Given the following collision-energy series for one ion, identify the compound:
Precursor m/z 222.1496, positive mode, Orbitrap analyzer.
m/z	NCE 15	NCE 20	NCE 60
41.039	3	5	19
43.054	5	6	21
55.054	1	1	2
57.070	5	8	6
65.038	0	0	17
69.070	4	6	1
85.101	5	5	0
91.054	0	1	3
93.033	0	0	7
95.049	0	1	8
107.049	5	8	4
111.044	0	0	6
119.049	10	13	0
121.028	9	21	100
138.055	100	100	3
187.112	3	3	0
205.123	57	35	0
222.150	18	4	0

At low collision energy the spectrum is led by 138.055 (C7H8NO2+); at high energy, 121.028 (C7H5O2+) takes over.
- Which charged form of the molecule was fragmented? [M+H]+
- Which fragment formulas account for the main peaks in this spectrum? 205.123 C13H17O2+, 138.055 C7H8NO2+, 121.028 C7H5O2+, 119.049 C8H7O+, 65.038 C5H5+, 43.054 C3H7+, 41.039 C3H5+
- Empirical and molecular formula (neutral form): C13H19NO2
- Which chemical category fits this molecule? Phenol ethers
- Putative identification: exalamide
- What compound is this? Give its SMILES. CCCCCCOc1ccccc1C(N)=O
